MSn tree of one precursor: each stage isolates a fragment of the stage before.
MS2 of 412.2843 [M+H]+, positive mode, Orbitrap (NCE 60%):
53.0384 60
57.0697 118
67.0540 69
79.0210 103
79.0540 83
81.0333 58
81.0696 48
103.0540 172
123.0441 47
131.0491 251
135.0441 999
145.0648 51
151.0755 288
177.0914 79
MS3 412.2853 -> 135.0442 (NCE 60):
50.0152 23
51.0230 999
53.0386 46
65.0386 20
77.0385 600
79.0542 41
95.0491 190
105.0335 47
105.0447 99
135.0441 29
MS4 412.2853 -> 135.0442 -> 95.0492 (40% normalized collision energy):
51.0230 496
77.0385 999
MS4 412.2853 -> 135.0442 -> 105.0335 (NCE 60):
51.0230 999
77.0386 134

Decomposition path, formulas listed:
C26H38NO3+ -(C18H31NO)-> C8H7O2+ -(C2O)-> C6H7O+
C26H38NO3+ -(C18H31NO)-> C8H7O2+ -(CH2O)-> C7H5O+
- Which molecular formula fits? C26H37NO3
- What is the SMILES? CC(C)CNC(=O)C=CC=CCCCCCCCCC=Cc1ccc2c(c1)OCO2
- Assigned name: Brachystamide b
- Which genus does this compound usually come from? Piper
